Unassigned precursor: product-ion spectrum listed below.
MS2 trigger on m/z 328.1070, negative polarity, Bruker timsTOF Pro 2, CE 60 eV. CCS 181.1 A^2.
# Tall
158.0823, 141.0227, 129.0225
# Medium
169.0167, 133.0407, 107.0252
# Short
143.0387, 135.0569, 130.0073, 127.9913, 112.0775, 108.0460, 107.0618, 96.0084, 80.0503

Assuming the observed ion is [M-H]-, M is 328.1070 + 1.0073 = 329.1143 Da.
Elemental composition C14H20ClN3O4 (+0.1 ppm, RDBE 6), picked from 56 formulas within 10 ppm.
Reading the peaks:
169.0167 C7H6ClN2O-, loss of C7H13NO3
158.0823 C7H12NO3-, loss of C7H7ClN2O
143.0387 C6H8ClN2-, loss of C8H11NO4
141.0227 C6H6ClN2-, loss of C8H13NO4
133.0407 C7H5N2O-, loss of C7H14ClNO3
129.0225 C5H6ClN2-, loss of C9H13NO4
It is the C14H20ClN3O4 compound drawn as Cc1nn(CC(=O)N(CC(=O)O)C2CCOCC2)c(C)c1Cl.
